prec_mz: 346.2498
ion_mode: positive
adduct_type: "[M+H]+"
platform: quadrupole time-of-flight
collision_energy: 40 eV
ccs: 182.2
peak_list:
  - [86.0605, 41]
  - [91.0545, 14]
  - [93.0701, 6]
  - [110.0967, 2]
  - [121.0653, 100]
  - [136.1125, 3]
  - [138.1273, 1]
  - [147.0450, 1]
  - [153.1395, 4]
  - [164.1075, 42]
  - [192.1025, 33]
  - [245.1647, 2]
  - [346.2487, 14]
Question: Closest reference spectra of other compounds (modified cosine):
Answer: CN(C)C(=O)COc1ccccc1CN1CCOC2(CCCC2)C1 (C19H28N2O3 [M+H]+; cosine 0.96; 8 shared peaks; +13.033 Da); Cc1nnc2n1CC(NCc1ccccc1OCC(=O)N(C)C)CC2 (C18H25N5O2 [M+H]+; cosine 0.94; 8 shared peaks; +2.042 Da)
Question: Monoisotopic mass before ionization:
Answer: 345.2416
Question: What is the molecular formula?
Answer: C20H31N3O2
Question: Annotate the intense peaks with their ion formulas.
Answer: 164.1075 C10H14NO+, 121.0653 C8H9O+, 86.0605 C4H8NO+
Question: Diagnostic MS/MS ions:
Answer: 91.0545 = benzyl/tropylium
Question: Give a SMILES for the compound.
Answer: CC1CC2(CCNCC2)CN1Cc1ccccc1OCC(=O)N(C)C
Question: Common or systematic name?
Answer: N,N-dimethyl-2-[2-({3-methyl-2,8-diazaspiro[4.5]decan-2-yl}methyl)phenoxy]acetamide
